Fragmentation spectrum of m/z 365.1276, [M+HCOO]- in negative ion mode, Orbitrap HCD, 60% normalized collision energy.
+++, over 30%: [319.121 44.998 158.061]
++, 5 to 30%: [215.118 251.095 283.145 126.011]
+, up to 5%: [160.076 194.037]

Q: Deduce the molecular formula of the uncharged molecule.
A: C17H21ClN2O2
Q: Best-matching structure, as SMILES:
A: O=C(NC1CCCCC1)c1cc(NC(=O)C2CC2)ccc1Cl
